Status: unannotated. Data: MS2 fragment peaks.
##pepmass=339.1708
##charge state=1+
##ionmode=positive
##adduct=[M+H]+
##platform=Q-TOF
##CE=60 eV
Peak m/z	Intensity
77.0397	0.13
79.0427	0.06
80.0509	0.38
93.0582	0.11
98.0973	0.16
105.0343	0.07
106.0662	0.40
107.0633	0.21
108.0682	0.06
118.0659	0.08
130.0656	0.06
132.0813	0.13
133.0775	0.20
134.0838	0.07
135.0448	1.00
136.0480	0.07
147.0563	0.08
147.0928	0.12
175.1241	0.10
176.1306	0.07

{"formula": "C20H22N2O3", "smiles": "O=C(Cc1ccc2c(c1)OCO2)N1CCCCCC1c1ccncc1"}
